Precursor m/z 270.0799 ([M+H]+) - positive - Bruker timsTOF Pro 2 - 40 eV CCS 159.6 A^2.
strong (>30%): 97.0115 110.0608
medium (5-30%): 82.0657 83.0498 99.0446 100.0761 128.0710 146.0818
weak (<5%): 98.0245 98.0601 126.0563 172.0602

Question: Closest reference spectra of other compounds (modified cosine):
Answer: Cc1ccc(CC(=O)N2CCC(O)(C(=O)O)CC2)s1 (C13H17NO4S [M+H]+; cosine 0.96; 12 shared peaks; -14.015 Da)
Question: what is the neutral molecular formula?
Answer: C12H15NO4S
Question: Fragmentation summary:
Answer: 146.0818 C6H12NO3+; 128.0710 C6H10NO2+; 110.0608 C6H8NO+; 99.0446 C5H7O2+; 97.0115 C5H5S+
Question: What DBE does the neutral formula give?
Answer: 6
Question: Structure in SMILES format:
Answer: O=C(Cc1ccsc1)N1CCC(O)(C(=O)O)CC1
